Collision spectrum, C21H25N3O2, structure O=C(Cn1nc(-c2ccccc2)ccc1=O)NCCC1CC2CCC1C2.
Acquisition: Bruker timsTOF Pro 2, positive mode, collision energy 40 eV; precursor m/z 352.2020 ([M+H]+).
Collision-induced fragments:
(185.0718,100) = C11H9N2O+;(157.0770,10) = C10H9N2+;(213.0663,5) = C12H9N2O2+;(130.0661,3);(157.0650,3);(142.0659,2)
